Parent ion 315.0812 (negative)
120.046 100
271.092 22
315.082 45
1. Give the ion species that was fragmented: [M-H]-
2. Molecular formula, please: C16H16N2O3S
3. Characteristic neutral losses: CO2 (carbon dioxide) to 271.092
4. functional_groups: carboxylic acid; amide; benzene ring; thiazole
5. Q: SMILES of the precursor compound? c1cc(C(=O)NC(c2ncc(C)s2)C2CC2)ccc1C(=O)O
6. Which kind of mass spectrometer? Bruker timsTOF Pro 2
7. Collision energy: stepped 20/40/60 eV
8. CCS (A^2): 190.2
